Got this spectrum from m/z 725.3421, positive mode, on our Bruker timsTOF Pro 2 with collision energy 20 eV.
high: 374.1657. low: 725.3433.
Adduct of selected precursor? [2M+Na]+. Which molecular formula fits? C18H23F2N3O2.
